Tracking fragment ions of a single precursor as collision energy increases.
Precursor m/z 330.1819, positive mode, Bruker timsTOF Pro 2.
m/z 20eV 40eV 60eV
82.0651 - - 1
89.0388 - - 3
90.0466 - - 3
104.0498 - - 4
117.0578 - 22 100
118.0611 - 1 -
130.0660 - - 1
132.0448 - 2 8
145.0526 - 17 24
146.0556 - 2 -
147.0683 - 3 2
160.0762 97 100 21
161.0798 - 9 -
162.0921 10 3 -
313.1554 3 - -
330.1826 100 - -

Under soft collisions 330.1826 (C18H24N3O3+) leads; under hard collisions 117.0578 (C8H7N+) leads.
ADDUCT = [M+H]+
FRAGMENTS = 160.0762 C10H10NO+, 145.0526 C9H7NO+, 117.0578 C8H7N+
FORMULA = C18H23N3O3
SMILES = COc1ccc2c(ccn2CC(=O)N2CCC(CC(N)=O)CC2)c1
